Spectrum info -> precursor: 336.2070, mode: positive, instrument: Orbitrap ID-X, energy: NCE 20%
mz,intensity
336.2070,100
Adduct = [M+H]+
Formula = C21H25N3O
